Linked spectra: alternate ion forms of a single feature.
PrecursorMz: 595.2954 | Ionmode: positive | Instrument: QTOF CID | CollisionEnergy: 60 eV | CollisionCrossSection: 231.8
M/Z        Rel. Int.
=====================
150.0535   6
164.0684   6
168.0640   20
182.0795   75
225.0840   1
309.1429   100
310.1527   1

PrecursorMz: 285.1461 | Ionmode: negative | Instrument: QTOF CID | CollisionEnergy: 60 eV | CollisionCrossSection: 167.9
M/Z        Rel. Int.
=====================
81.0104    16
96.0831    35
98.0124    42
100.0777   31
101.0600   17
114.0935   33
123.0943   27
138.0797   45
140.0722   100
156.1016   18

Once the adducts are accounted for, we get 286.1531 from 595.2954 as [2M+Na]+, 286.1534 from 285.1461 as [M-H]-.
What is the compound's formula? C13H22N2O5
Interpreted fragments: from the [2M+Na]+ precursor, 309.1429 C13H22N2NaO5+; 182.0795 C7H13NNaO3+; 168.0640 C6H11NNaO3+; 164.0684 C7H11NNaO2+; 150.0535 C6H9NNaO2+
Give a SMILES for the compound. CC(C)(C)C(=O)NCC(=O)N1CCOCC1CC(=O)O
Structure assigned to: 2-{4-[2-(2,2-dimethylpropanamido)acetyl]morpholin-3-yl}acetic acid
